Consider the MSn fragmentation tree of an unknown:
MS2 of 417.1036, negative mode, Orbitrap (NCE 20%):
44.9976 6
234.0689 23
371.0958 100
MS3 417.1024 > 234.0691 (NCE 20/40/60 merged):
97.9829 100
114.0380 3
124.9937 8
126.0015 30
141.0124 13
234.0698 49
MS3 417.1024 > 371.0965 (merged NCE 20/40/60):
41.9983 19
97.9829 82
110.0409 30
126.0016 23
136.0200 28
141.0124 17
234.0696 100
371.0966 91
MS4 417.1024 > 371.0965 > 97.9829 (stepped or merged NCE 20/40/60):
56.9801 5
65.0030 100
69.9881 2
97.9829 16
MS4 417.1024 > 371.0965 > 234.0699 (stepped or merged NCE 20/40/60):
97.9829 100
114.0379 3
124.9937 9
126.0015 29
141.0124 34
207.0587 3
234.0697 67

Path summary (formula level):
C19H18FN4O4S- -(CH2O2)-> C18H16FN4O2S- -(C7H4FNO)-> C11H12N3OS-
Anyone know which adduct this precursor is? [M+HCOO]-
State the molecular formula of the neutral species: C18H17FN4O2S
Tentative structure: c1coc(-c2nnc(C3CCN(C(=O)Nc4ccc(F)cc4)CC3)s2)c1
